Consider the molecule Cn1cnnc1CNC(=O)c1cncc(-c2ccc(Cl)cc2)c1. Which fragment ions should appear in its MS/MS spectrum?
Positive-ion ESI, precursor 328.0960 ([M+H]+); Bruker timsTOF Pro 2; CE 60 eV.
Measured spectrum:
1) 125.0396|15
2) 126.0470|56
3) 151.0418|3 <C11H5N+>
4) 152.0500|70 <C11H6N+>
5) 153.0577|100 <C11H7N+>
6) 161.0156|59
7) 162.0119|10
8) 180.0552|9
9) 181.0774|4
10) 188.0269|71 <C11H7ClN+>
11) 190.0419|4 <C11H9ClN+>
12) 218.0365|4 <C12H9ClNO+>
CCS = 187.8
